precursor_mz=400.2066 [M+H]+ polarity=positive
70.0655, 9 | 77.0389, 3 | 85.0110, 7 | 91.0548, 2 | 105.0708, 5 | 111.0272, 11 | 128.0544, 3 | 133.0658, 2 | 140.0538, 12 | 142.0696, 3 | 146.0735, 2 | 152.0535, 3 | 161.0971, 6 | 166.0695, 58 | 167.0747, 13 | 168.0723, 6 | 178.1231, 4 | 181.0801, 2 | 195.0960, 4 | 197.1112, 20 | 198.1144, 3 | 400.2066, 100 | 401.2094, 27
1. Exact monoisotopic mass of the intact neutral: 399.1980
2. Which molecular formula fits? C22H29N3O2S
3. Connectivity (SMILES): CCc1nc2c(s1)C(N(C)C(=O)NCC1(c3ccccc3OC)CC1)CCC2
4. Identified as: 1-(2-ethyl-4,5,6,7-tetrahydro-1,3-benzothiazol-7-yl)-3-{[1-(2-methoxyphenyl)cyclopropyl]methyl}-1-methylurea
5. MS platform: Bruker timsTOF Pro 2
6. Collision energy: 20/40/60 eV combined
7. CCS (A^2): 197.1
